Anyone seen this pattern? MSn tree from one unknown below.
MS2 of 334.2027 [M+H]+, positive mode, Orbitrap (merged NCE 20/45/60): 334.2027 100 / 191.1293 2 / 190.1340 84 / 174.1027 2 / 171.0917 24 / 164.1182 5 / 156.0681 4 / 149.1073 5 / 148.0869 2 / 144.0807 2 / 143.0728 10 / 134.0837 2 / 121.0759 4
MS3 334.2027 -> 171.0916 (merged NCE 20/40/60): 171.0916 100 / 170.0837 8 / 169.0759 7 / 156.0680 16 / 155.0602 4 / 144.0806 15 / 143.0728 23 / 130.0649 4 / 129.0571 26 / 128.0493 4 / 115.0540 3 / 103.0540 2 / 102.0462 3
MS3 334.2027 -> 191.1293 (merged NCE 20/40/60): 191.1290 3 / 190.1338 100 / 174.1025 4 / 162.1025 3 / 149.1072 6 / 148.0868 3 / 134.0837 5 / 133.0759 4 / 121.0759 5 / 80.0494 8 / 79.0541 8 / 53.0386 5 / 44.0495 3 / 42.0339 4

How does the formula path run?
C20H24N5+ -(C9H13N3)-> C11H11N2+
C20H24N5+ -(C10H9N)-> C10H15N4+
formula: C20H23N5
name: 4-[4-(2,5,6-trimethylpyrimidin-4-yl)piperazin-1-yl]quinoline
smiles: Cc1nc(C)c(C)c(N2CCN(c3ccnc4ccccc34)CC2)n1
